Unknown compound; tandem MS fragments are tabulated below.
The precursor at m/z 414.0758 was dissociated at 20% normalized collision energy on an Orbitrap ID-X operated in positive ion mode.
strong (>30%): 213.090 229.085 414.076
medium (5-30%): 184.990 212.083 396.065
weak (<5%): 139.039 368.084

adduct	[M+H]+
formula	C19H15N3O6S
smiles	Cc1cc([N+](=O)[O-])c(NS(=O)(=O)c2cccc(C(=O)O)c2)cc1-c1cccnc1
name	Alofanib
